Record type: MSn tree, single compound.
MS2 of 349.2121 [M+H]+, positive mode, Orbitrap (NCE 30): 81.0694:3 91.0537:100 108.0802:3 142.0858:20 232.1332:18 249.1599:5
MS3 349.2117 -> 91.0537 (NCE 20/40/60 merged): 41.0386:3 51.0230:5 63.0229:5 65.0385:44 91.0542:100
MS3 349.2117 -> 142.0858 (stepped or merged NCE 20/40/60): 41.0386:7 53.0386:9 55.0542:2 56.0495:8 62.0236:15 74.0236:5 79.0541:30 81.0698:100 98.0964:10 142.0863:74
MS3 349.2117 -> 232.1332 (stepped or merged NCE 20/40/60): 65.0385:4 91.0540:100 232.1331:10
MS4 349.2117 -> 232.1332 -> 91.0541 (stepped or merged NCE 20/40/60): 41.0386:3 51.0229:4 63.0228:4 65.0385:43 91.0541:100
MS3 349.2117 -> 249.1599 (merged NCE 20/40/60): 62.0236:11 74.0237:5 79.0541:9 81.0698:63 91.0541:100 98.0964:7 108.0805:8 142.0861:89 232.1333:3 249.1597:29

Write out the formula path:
C19H29N2O4+ -(C12H22N2O4)-> C7H7+
C19H29N2O4+ -(C12H17NO2)-> C7H12NO2+
C19H29N2O4+ -(C5H11NO2)-> C14H18NO2+ -(C7H11NO2)-> C7H7+
C19H29N2O4+ -(C5H8O2)-> C14H21N2O2+
- Based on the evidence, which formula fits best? C19H28N2O4
- 2D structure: CC(C)(C)OC(=O)NC1CCCC(NC(=O)OCc2ccccc2)C1
